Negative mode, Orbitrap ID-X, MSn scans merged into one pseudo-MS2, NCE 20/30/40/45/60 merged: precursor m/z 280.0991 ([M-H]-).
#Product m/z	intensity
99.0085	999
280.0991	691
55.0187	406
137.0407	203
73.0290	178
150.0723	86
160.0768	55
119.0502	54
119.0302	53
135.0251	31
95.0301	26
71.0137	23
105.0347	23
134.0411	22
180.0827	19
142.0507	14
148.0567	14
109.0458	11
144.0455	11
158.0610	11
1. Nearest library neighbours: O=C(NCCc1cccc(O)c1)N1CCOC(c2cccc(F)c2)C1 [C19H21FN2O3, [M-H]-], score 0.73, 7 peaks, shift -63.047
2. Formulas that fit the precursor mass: C14H16FNO4 (+0.1 ppm), C11H17F2NO5 (-3.9 ppm), C8H20N5O2PS (-4.1 ppm), C15H17F2NS (+5.0 ppm); 15 CHNOPSFCl formulas within 5 ppm
3. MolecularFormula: C14H16FNO4
4. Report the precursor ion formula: C14H15FNO4-
5. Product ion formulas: 137.0407 C8H6FO-, 99.0085 C4H3O3-, 55.0187 C3H3O-
6. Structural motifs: carboxylic acid; amide; benzene ring; morpholine; aryl fluoride
7. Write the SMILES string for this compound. O=C(O)CCC(=O)N1CCOC(c2ccc(F)cc2)C1
